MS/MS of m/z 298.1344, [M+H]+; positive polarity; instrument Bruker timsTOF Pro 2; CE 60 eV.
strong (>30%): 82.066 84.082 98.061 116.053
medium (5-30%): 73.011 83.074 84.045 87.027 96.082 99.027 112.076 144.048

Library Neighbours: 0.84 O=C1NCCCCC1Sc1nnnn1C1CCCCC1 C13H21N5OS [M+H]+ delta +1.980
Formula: C12H19N5O2S
Smiles: O=C1NCCCCC1Sc1nnnn1C1CCOCC1
